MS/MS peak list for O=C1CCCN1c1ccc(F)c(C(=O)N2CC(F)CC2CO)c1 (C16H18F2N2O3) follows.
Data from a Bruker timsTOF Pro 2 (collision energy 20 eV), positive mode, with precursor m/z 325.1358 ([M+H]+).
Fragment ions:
**dominant (above 30% of base peak)** 102.072, 206.062, 325.136
**intermediate (5-30%)** 307.126
CCS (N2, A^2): 173.1
